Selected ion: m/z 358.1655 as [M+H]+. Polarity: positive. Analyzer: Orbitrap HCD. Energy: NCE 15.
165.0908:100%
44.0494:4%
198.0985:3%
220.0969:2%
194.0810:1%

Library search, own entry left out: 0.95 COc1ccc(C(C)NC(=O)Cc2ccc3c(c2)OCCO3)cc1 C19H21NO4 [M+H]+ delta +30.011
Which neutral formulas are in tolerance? C12H25ClFN5O4 (+0.9 ppm), C20H23NO5 (+1.7 ppm), C10H21F2N7O5 (+2.8 ppm); 26 CHNOPSFCl formulas within 5 ppm
Suggest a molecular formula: C20H23NO5
Enter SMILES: COc1ccc(OC)c(C(C)NC(=O)CCc2ccc(C(=O)O)cc2)c1
Known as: 4-(2-{[1-(2,5-dimethoxyphenyl)ethyl]carbamoyl}ethyl)benzoic acid
